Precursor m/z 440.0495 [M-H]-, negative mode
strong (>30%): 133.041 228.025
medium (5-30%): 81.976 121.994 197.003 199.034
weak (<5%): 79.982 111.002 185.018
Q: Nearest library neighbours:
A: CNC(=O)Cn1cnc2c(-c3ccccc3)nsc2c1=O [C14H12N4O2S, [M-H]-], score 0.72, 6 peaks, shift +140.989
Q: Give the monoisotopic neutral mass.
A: 441.0565
Q: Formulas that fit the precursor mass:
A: C19H15N5O4S2 (+0.5 ppm), C13H20ClF4N3O3S2 (-0.7 ppm), C16H16N3O10P (-1.3 ppm), C22H14F2NO5P (-2.2 ppm), C20H13F5NO3P (+3.3 ppm); 318 CHNOPSFCl formulas within 10 ppm
Q: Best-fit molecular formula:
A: C19H15N5O4S2
Q: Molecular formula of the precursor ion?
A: C19H14N5O4S2-
Q: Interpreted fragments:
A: 228.025 C11H6N3OS-, 197.003 C7H5N2O3S-
Q: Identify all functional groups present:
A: amide; sulfonamide; benzene ring; pyrimidine
Q: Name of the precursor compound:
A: 2-{7-oxo-3-phenyl-6H,7H-[1,2]thiazolo[4,5-d]pyrimidin-6-yl}-N-(3-sulfamoylphenyl)acetamide
Q: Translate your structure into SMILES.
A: c1ccc(NC(=O)Cn2cnc3c(-c4ccccc4)nsc3c2=O)cc1S(N)(=O)=O
Q: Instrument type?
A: Bruker timsTOF Pro 2
Q: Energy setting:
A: 60 eV
Q: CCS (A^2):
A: 207.8
